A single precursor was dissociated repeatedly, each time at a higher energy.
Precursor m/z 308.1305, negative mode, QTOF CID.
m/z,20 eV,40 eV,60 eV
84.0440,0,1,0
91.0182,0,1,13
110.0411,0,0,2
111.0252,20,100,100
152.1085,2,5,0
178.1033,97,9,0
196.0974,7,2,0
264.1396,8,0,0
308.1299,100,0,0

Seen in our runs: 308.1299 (C16H19FNO4-) tops the low-energy scan, 111.0252 (C6H4FO-) tops the high-energy scan.
{"adduct": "[M-H]-", "fragments": "178.1033 C11H13FN-, 111.0252 C6H4FO-, 91.0182 C6H3O-", "formula": "C16H20FNO4", "smiles": "CC(C)(Oc1ccc(F)cc1)C(=O)N1CCCC(C(=O)O)C1"}
